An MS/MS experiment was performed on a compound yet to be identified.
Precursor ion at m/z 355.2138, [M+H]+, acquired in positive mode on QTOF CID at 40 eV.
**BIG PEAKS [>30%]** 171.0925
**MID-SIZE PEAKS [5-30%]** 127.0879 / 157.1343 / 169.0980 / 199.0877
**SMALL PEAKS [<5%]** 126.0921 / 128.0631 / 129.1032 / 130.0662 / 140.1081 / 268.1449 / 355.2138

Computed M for [M+H]+: 355.2138 - 1.0073 = 354.2065
37 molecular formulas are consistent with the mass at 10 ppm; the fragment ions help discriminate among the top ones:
C20H26N4O2 +2.7 ppm, 100%
C10H24F2N10O2 +3.8 ppm, 95%
C12H30N6O4S +4.5 ppm, 91%
C17H30N4O2S -6.8 ppm, 88%
C13H23FN10O +7.0 ppm, 91%
On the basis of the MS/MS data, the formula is C20H26N4O2 (+2.7 ppm; 10 rings and double bonds).
With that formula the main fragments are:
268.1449 C16H18N3O+, loss of morpholine (C4H9NO)
199.0877 C12H11N2O+, loss of C8H16N2O
171.0925 C11H11N2+, loss of C9H16N2O2
169.0980 C8H13N2O2+, loss of C12H14N2
157.1343 C8H17N2O+, loss of C12H10N2O
129.1032 C6H13N2O+, loss of C14H14N2O
127.0879 C6H11N2O+, loss of C14H16N2O
Solution: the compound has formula C20H26N4O2 and SMILES c1ccc(-c2cn(CC(=O)N3CCC(N4CCOCC4)C3)nc2C)cc1.
Record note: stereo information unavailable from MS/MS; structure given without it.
